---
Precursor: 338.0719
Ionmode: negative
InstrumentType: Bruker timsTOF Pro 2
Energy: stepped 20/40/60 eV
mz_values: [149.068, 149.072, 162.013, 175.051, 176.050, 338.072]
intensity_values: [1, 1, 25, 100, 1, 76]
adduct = [M-H]-
formula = C16H13N5O2S
smiles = c1c(C(N)=O)ccc(C)c1NC(=O)c1csc(-c2cnccn2)n1
